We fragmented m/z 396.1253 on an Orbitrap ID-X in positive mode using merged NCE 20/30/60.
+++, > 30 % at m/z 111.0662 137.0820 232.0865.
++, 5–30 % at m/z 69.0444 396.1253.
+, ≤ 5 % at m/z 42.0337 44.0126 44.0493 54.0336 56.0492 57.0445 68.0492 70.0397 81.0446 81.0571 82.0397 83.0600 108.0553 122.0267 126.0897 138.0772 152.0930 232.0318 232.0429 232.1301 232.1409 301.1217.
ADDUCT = [M+H]+
NEUTRAL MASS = 395.1183
PRECURSOR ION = C17H23ClN5O2S+
FORMULA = C17H22ClN5O2S
RDBE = 9
SMILES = CC(NS(C)(=O)=O)c1nnc(N2CC=C(c3cccc(Cl)c3)CC2)n1C
